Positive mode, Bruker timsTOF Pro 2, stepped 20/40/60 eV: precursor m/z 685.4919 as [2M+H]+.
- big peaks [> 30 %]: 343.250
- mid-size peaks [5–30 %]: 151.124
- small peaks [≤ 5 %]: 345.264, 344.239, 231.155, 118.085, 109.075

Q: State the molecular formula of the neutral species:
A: C20H30N4O
Q: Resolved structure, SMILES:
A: Cc1c(C(C)NCc2ccc(NC(=O)C(C)C)cc2)cnn1C(C)C
Q: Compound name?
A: 2-methyl-N-{4-[({1-[5-methyl-1-(propan-2-yl)-1H-pyrazol-4-yl]ethyl}amino)methyl]phenyl}propanamide
